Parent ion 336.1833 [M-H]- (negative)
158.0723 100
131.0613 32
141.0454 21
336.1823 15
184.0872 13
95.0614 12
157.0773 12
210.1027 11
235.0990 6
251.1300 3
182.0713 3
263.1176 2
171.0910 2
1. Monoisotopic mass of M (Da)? 337.1903
2. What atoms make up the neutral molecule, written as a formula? C19H23N5O
3. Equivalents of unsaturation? 11
4. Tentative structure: CCn1cc(C2OCCCC2Nc2ncnc3c(C)cccc23)cn1
5. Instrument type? Bruker timsTOF Pro 2
6. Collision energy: 40 eV
7. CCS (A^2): 184.5
